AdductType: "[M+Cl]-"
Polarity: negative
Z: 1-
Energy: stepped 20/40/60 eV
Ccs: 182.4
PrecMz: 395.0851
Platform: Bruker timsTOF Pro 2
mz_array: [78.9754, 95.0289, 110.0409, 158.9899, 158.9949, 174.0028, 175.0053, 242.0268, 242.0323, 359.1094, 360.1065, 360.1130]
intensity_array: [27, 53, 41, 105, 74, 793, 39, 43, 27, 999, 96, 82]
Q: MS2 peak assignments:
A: 359.1094 C15H20FN2O5S-; 174.0028 C6H5FNO2S-
Q: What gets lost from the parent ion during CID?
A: ClH (hydrogen chloride) to 359.1094
Q: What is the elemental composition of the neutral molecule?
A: C15H21FN2O5S
Q: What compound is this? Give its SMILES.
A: O=C(CCCNS(=O)(=O)c1ccc(F)cc1)NC1(CO)CCOC1
Q: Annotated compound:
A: 4-(4-fluorobenzenesulfonamido)-N-[3-(hydroxymethyl)oxolan-3-yl]butanamide
